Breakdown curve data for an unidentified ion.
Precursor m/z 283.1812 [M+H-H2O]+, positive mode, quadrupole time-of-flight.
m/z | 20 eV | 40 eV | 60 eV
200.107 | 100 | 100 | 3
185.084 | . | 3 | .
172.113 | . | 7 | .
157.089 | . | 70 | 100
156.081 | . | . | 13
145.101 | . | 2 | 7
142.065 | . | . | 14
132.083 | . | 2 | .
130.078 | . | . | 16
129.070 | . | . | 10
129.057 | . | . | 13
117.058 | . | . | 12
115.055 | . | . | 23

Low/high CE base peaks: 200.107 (C13H14NO+) / 157.089 (C11H11N+).
- Fragment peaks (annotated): 200.107 C13H14NO+; 157.089 C11H11N+; 156.081 C11H10N+; 117.058 C8H7N+
- State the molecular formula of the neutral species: C18H24N2O2
- Putative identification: 5-tert-butyl-N-[1-(1-hydroxyethyl)cyclopropyl]-1H-indole-2-carboxamide
- Give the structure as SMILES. CC(O)C1(NC(=O)c2cc3cc(C(C)(C)C)ccc3[nH]2)CC1
